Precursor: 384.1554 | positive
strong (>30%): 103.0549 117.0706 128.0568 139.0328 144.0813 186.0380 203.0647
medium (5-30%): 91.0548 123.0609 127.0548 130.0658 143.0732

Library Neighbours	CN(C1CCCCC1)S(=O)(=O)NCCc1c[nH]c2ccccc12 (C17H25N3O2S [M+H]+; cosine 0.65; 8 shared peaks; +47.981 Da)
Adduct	[M+H]+
Neutral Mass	383.1468
Candidate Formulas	C15H30ClN3O2S2 (+3.5 ppm), C21H22FN3OS (+3.6 ppm), C20H24ClF2NO2 (+4.6 ppm), C14H23F2N3O7 (-6.0 ppm), C15H27F2N3O2S2 (-8.2 ppm); 100 CHNOPSFCl formulas within 10 ppm
Formula	C21H22FN3OS
Groups	amide, thioether, benzene ring, imidazole, aryl fluoride
Smiles	Cc1[nH]c(SCC(=O)NCCc2ccccc2F)nc1Cc1ccccc1
Instrument	Bruker timsTOF Pro 2
Collision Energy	60 eV
Ccs	194.1
